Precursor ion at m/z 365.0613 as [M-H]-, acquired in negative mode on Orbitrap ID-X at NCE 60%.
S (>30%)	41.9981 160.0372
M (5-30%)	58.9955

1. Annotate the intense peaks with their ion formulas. 160.0372 C7H5F3N-; 58.9955 C2H3S-; 41.9981 CNO-
2. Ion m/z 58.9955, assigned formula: C2H3S-
3. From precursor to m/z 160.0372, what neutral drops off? C7H11NO2S2
4. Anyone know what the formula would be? C14H17F3N2O2S2
5. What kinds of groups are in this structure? alcohol; urea; thioether; benzene ring; trifluoromethyl
6. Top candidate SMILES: C1CSCC(O)(CNC(=O)Nc2ccc(C(F)(F)F)cc2)CS1
